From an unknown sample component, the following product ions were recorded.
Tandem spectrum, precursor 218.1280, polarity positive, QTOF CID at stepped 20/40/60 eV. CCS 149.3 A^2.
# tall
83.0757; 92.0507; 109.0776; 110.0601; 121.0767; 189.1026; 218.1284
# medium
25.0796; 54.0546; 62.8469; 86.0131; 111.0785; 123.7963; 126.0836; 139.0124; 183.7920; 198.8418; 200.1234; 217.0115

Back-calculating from [M+H-CH3OH]+, 218.1280 + 31.0189 yields a neutral mass of 249.1469 Da.
For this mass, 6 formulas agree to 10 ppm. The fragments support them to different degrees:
C13H19N3O2 -3.2 ppm, 74%
C10H20FN3O3 -7.8 ppm, 65%
C11H24NO3P -9.8 ppm, 46%
Highest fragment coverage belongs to C13H19N3O2, which deviates by -3.2 ppm and has RDBE 6.
Interpretation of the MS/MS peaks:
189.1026 C11H13N2O+, loss of CH3N
121.0767 C7H9N2+, loss of C5H7NO
110.0601 C6H8NO+, loss of C6H8N2
109.0776 C6H9N2+, loss of C6H7NO
92.0507 C6H6N+, loss of C6H10N2O
Pretty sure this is COCC1(C(=O)Nc2cccc(C)n2)CCNC1 - formula checks out as C13H19N3O2.
